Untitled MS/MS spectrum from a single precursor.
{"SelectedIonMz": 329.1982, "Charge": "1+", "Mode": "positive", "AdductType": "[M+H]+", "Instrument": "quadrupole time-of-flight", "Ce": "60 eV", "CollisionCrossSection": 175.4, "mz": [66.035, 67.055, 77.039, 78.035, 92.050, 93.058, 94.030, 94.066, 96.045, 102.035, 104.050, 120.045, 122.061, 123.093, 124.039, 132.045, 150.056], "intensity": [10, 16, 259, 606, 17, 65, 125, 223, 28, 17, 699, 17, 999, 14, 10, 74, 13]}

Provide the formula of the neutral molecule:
C18H24N4O2
Tentative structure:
CCOc1cccnc1C(=O)N1CCC(c2cnn(CC)c2)CC1
